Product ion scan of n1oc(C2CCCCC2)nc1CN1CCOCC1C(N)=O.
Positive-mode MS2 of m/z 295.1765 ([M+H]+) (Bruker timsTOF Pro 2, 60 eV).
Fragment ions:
High: 86.0608 [C4H8NO+]
Mid: 98.0607 [C5H8NO+]
